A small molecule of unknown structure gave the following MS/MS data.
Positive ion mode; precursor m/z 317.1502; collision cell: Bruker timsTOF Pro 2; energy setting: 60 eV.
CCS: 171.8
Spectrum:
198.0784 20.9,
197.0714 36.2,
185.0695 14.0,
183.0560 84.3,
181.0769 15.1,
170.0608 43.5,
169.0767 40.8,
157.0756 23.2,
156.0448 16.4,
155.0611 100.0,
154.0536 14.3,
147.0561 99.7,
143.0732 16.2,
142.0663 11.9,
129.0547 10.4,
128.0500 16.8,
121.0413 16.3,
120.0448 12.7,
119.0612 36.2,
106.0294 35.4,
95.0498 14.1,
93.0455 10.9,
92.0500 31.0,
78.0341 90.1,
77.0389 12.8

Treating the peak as [M+H]+ leaves a neutral of 317.1502 - 1.0073 = 316.1429 Da.
Filtering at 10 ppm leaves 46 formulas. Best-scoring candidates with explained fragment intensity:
C17H20N2O4 +1.9 ppm, 100%
C18H16N6 -2.3 ppm, 91%
C15H17FN6O -5.9 ppm, 99%
C17H21ClN4 -8.1 ppm, 93%
Parsimony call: C17H20N2O4 (+1.9 ppm, RDBE 9) beats C15H17FN6O, which covers the fragments equally but needs more heteroatom kinds.
What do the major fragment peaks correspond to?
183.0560 C11H7N2O+, loss of C6H14O3
169.0767 C11H9N2+, loss of C6H12O4
155.0611 C10H7N2+, loss of C7H14O4
147.0561 C8H7N2O+, loss of C9H14O3
78.0341 C5H4N+, loss of C12H17NO4
Spectrum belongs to ethyl 2-[2-(5-methylfuran-2-yl)morpholin-4-yl]pyridine-3-carboxylate (C17H20N2O4); structure given as CCOC(=O)c1cccnc1N1CCOC(c2ccc(C)o2)C1.
